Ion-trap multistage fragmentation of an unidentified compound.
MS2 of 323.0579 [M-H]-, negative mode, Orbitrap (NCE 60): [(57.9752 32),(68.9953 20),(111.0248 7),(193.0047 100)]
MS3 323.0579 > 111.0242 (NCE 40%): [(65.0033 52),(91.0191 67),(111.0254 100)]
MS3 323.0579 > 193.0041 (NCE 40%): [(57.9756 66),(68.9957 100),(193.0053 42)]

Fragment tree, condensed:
C14H10F3N4S- -(C8H6N2)-> C6H4F3N2S-
1. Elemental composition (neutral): C14H11F3N4S
2. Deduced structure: Cc1cc(C(F)(F)F)nc(SCc2nc3ccccc3[nH]2)n1
